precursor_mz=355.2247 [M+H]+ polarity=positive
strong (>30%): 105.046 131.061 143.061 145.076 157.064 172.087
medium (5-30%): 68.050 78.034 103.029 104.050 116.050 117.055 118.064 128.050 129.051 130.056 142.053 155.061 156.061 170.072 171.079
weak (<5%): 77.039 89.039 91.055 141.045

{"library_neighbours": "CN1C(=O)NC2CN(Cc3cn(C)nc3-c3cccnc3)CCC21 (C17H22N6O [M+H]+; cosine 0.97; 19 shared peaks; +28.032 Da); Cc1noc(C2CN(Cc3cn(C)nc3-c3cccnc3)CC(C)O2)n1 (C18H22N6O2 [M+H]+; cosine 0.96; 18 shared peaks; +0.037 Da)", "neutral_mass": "354.2168", "candidate_formulas": "C11H28ClFN10 (+0.9 ppm), C19H26N6O (+1.7 ppm), C17H36FO2PS (+4.7 ppm), C14H32FN4O3P (-6.2 ppm), C19H31FN2OS (+9.3 ppm); 35 CHNOPSFCl formulas within 10 ppm", "formula": "C19H26N6O", "fragments": "172.087 C10H10N3+, 143.061 C9H7N2+, 142.053 C9H6N2+, 131.061 C8H7N2+, 105.046 C6H5N2+", "smiles": "CC(C)N1C(=O)NC2CN(Cc3cn(C)nc3-c3cccnc3)CCC21", "instrument": "Bruker timsTOF Pro 2", "collision_energy": "60 eV", "ccs": "179.7"}
